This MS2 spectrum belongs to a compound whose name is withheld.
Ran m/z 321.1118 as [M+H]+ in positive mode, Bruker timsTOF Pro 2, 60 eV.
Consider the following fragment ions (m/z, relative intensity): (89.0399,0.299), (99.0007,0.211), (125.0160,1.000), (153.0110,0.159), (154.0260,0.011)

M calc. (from [M+H]+): 321.1118 - 1.0073 = 320.1045 Da
Taking C15H17ClN4O2 from the 69 candidates at 10 ppm (+1.6 ppm error, RDBE 9).
Fragments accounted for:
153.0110 C8H6ClO+, loss of C7H12N4O
125.0160 C7H6Cl+, loss of C8H12N4O2; chlorobenzyl
89.0399 C7H5+, loss of C8H13ClN4O2
Name: 4-[1-(2-chloro-4-methylbenzoyl)piperidin-4-yl]-4,5-dihydro-1H-1,2,4-triazol-5-one; Formula: C15H17ClN4O2; SMILES: Cc1ccc(C(=O)N2CCC(n3cn[nH]c3=O)CC2)c(Cl)c1
